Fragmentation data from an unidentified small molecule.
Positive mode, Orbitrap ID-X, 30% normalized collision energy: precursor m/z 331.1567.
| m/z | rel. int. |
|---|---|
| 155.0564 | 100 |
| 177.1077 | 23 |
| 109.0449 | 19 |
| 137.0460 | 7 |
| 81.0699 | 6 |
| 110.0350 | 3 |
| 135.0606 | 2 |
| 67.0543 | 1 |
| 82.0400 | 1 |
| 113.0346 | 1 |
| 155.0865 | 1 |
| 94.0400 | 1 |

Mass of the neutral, [M+H]+ basis: 331.1567 - 1.0073 = 330.1494 Da
Of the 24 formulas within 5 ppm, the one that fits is C17H19FN4O2 (+0.7 ppm, RDBE 10).
Assigned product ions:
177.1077 C12H14F+, loss of C5H6N4O2
155.0564 C5H7N4O2+, loss of C12H13F
137.0460 C5H5N4O+, loss of C12H15FO
110.0350 C4H4N3O+, loss of C13H16FNO
109.0449 C7H6F+, loss of C10H14N4O2; fluorobenzyl
81.0699 C6H9+, loss of C11H11FN4O2
All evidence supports C17H19FN4O2 with the connectivity O=C(NO)c1cnc(NC2(c3cccc(F)c3)CCCCC2)nc1.
